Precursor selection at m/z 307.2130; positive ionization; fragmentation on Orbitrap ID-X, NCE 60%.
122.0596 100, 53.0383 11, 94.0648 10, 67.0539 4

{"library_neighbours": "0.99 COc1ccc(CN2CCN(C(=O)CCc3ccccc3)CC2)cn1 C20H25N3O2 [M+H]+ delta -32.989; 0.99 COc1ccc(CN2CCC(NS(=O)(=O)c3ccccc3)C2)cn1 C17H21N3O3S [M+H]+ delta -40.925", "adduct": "[M+H]+", "formula": "C16H26N4O2", "fragments": "122.0596 C7H8NO+; 94.0648 C6H8N+; 53.0383 C4H5+", "groups": "methoxy, tertiary amine, urea, pyridine, piperazine", "smiles": "COc1ccc(CN2CCN(C(=O)NC(C)(C)C)CC2)cn1", "name": "N-TERT-BUTYL-4-[(6-METHOXYPYRIDIN-3-YL)METHYL]PIPERAZINE-1-CARBOXAMIDE"}
